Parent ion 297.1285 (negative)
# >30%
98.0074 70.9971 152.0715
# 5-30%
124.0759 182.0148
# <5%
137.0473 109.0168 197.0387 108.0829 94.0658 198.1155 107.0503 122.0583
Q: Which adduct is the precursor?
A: [M-H]-
Q: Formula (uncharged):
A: C14H22N2O3S
Q: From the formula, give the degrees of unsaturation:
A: 5
Q: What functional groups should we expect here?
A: amide, alcohol, thiazole
Q: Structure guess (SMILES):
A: C1C(OCC)C(C)(C)C1(CO)NC(=O)c1scnc1C
Q: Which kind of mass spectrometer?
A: Bruker timsTOF Pro 2
Q: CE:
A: 40 eV
Q: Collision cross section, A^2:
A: 172.3
